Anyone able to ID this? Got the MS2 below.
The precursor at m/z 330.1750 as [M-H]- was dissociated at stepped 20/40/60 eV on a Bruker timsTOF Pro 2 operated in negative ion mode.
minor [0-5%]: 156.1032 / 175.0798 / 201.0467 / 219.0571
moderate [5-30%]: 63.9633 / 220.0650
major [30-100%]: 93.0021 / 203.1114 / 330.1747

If [M-H]- is correct, the neutral compound is 330.1750 + 1.0073 = 331.1823 Da.
24 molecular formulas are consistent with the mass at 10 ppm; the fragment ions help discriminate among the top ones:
C16H29NO4S +1.7 ppm, 100%
C17H22FN5O +4.3 ppm, 94%
C9H26FN7O3S +6.3 ppm, 94%
C14H28F3NO2S +9.0 ppm, 98%
C12H25N7O2S +9.8 ppm, 94%
Only C16H29NO4S explains m/z 201.0467, assigning it to C8H11NO3S-; C14H28F3NO2S does not.
With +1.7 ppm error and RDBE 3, C16H29NO4S fits the fragments better than the alternatives.
Sub-formulas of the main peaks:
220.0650 C8H14NO4S-, loss of C8H14
203.1114 C10H19O2S-, loss of C6H9NO2
156.1032 C8H14NO2-, loss of C8H14O2S
93.0021 C2H5O2S-, loss of C14H23NO2
63.9633 O2S-, loss of C16H28NO2
Suggested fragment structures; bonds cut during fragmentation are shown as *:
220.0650 *S(=O)(=O)C(C)C(=O)NCC1CCCO1
203.1114 *C(C)S(=O)(=O)C1CCC(C)(C)CC1
156.1032 *C(C)C(=O)NCC1CCCO1
93.0021 *C(C)S(*)(=O)=O
Taken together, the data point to 2-[(4,4-dimethylcyclohexyl)sulfonyl]-N-[(oxolan-2-yl)methyl]propanamide (C16H29NO4S; CC(C(=O)NCC1CCCO1)S(=O)(=O)C1CCC(C)(C)CC1).
